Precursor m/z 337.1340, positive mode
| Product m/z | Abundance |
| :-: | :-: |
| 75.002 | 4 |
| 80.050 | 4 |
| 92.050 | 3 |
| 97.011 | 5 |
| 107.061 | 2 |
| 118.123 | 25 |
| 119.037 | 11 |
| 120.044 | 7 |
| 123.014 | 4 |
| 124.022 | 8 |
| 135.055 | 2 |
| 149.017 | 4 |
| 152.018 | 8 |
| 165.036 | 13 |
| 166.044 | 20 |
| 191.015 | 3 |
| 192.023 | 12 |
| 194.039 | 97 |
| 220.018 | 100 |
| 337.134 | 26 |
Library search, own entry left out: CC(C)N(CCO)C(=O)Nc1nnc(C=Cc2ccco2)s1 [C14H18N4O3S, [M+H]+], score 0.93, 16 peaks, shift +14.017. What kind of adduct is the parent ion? [M+H]+. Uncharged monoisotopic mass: 336.1256. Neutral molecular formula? C15H20N4O3S. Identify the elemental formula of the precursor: C15H21N4O3S+. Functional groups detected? alcohol; urea; furan. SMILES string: CC(C)(C)C(CO)NC(=O)Nc1nnc(C=Cc2ccco2)s1. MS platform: Bruker timsTOF Pro 2. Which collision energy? 20/40/60 eV combined. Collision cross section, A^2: 185.6.
